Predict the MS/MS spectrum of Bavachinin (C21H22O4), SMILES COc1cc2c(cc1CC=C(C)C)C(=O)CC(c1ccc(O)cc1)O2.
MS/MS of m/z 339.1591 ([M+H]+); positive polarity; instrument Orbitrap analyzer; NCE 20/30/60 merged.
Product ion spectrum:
# m/z,INTENSITY (%),Ion
69.0697,14,C5H9+
91.0540,10,C7H7+
95.0490,2,C6H7O+
119.0491,15,C8H7O+
147.0441,17,C9H7O2+
151.0390,5,C8H7O3+
161.0598,3,C10H9O2+
219.1021,13,C13H15O3+
270.0890,2,C16H14O4+
271.0968,16,C16H15O4+
283.0968,5,C17H15O4+
339.1593,100,C21H23O4+
